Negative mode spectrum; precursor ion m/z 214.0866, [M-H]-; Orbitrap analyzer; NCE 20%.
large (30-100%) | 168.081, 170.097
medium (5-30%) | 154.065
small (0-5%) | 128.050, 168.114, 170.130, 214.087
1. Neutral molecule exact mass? 215.0946
2. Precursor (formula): C13H12NO2-
3. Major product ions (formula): 170.097 C12H12N-, 168.081 C12H10N-, 154.065 C11H8N-
4. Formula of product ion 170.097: C12H12N-
5. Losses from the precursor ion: CO2 (carbon dioxide) to 170.097; CH2O2 (formic acid (or H2O + CO)) to 168.081
6. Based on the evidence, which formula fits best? C13H13NO2
7. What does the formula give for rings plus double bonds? 8
8. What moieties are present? carboxylic acid, nitrile, benzene ring
9. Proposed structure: CC1(C)CC1(C(=O)O)c1cccc(C#N)c1
